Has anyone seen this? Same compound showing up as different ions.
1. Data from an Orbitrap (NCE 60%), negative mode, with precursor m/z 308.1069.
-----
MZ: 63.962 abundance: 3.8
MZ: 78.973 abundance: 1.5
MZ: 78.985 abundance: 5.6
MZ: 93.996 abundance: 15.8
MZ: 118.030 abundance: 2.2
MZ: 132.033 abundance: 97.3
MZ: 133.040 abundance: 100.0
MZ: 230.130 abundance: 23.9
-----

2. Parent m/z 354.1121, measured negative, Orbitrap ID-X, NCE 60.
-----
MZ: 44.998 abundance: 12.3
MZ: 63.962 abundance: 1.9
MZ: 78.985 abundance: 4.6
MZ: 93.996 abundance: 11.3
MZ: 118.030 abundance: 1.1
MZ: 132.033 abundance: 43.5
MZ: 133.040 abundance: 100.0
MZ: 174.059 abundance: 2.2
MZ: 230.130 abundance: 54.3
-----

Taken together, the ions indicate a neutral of 309.1142 from 308.1069 as [M-H]-, 309.1139 from 354.1121 as [M+HCOO]-.
Question: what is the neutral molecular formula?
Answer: C14H19N3O3S
Question: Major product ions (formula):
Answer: from the [M-H]- precursor, 230.130 C13H16N3O-, 133.040 C7H5N2O-, 132.033 C7H4N2O-, 93.996 CH4NO2S-, 78.985 CH3O2S-
Question: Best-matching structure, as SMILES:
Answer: CS(=O)(=O)N1CCC(CNc2nc3ccccc3o2)CC1
